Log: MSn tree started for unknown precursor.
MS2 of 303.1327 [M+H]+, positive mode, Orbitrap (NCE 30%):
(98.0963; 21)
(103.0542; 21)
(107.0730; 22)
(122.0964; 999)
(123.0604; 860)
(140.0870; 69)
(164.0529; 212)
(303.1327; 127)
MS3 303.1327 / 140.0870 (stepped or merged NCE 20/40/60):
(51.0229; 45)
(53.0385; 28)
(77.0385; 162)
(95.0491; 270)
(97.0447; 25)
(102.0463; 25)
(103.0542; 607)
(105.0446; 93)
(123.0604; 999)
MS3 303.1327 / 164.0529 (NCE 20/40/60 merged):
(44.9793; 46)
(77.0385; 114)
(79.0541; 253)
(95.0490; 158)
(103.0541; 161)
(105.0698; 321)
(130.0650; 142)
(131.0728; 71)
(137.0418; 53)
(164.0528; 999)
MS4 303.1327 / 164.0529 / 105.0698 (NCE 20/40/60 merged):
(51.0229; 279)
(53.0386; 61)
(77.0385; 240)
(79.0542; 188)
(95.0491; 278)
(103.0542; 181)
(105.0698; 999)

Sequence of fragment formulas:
C17H20FN2S+, minus C9H9NS gives C8H11FN+
C17H20FN2S+, minus C8H10FN gives C9H10NS+, minus CHNS gives C8H9+
Q: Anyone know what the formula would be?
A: C17H19FN2S
Q: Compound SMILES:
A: Cc1ccc(C)c(NC(=S)NCCc2ccc(F)cc2)c1
Q: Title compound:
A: 1-(2,5-dimethylphenyl)-3-[2-(4-fluorophenyl)ethyl]thiourea
